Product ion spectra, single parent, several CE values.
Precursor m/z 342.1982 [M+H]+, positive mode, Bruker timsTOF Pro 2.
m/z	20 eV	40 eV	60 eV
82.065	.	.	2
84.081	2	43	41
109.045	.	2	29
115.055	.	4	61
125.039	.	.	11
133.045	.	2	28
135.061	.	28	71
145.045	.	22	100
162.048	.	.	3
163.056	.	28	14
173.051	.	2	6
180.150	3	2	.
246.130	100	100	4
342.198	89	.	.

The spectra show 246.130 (C15H17FNO+) as the strongest signal at low energy, with 145.045 (C10H6F+) taking its place at high energy.
- Which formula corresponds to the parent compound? C20H24FN3O
- SMILES: Cc1cc(C)n(CC2CCCN2C(=O)C2CC2c2ccc(F)cc2)n1
